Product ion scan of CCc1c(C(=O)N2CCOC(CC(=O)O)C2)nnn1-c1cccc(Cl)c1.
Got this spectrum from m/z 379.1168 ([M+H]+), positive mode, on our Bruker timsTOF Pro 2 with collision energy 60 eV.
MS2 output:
Intermediate (5–30 %): 206.037 / 191.013 / 178.036 / 164.026 / 151.018 / 138.011 / 130.065 / 128.050 / 117.058 / 115.054 / 75.023. Dominant (> 30 %): 193.029 / 166.042 / 163.019 / 143.073 / 111.000 / 86.060.
CCS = 187.2
